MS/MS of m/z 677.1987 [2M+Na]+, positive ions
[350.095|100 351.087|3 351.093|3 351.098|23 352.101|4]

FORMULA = C17H17N3O2S
INSTRUMENT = Bruker timsTOF Pro 2
COLLISION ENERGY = 20/40/60 eV combined
CCS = 256.4
